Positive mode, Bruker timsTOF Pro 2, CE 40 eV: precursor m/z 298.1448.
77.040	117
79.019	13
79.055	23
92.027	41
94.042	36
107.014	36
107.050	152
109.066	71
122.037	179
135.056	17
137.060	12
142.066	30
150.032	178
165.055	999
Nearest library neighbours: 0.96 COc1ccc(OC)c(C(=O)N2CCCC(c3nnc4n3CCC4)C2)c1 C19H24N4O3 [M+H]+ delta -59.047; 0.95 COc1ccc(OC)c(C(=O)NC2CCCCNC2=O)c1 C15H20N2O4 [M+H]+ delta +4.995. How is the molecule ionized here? [M+H]+. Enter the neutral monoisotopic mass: 297.1365. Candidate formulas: C18H19NO3 (+3.5 ppm), C12H21F2NO5 (-4.2 ppm), C10H24ClN5OS (-5.0 ppm), C12H20N5O2P (+6.9 ppm), C15H23NO3S (-7.9 ppm); 24 CHNOPSFCl formulas within 10 ppm. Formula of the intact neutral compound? C18H19NO3. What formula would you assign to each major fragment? 165.055 C9H9O3+; 142.066 C10H8N+; 122.037 C7H6O2+; 109.066 C7H9O+; 107.050 C7H7O+; 94.042 C6H6O+; 92.027 C6H4O+; 77.040 C6H5+. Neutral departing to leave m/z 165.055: C9H11N. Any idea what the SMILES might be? COc1ccc(OC)c(C(=O)N2CCc3ccccc3C2)c1.
